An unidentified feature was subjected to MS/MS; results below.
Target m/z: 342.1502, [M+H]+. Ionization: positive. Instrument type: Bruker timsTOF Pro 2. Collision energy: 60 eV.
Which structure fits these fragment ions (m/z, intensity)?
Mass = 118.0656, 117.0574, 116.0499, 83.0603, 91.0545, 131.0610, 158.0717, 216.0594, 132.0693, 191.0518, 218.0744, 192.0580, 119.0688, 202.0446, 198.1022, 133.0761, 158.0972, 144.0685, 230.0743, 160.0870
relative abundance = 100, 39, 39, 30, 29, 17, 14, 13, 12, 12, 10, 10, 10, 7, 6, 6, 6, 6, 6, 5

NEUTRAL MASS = 341.1423
PRECURSOR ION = C16H20N7S+
FRAGMENTS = 218.0744 C11H12N3S+, 216.0594 C11H10N3S+, 202.0446 C10H8N3S+, 198.1022 C12H12N3+, 192.0580 C9H10N3S+, 191.0518 C9H9N3S+, 158.0717 C9H8N3+, 91.0545 C7H7+
FORMULA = C16H19N7S
RDBE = 11
GROUPS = thioether, benzene ring
SMILES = c1ccc(-c2nnc(SC(C)c3nnnn3C)n2CC=C)c(C)c1
